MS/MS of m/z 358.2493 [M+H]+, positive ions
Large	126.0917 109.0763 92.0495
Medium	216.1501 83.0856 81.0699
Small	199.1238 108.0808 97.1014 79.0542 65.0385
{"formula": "C21H31N3O2", "precursor_ion": "C21H32N3O2+", "smiles": "O=C(CC1CCCCC1)NC1CCC(C(=O)NCc2ccccn2)CC1", "instrument": "Bruker timsTOF Pro 2", "collision_energy": "60 eV", "ccs": "190.1"}
